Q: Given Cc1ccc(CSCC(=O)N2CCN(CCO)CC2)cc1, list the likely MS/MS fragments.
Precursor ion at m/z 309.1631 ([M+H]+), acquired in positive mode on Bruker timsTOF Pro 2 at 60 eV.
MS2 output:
	105.0706/100
	103.0546/21
	79.0550/21
	77.0392/21
CCS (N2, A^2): 167.5
